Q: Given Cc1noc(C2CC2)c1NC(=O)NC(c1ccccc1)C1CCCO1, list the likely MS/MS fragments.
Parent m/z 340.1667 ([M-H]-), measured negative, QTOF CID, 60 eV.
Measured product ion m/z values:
77.039 [383] <C6H5->
124.052 [22] <C5H6N3O->
129.072 [1000] <C10H9->
136.076 [191] <C8H10NO->
163.054 [106]
